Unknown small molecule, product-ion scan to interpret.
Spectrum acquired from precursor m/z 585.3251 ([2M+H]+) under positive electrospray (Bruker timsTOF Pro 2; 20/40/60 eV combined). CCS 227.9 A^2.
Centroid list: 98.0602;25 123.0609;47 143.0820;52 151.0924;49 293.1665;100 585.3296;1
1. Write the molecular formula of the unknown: C16H21FN2O2
2. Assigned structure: CCC(NC(=O)C1CCCC(=O)N1)c1ccc(C)c(F)c1
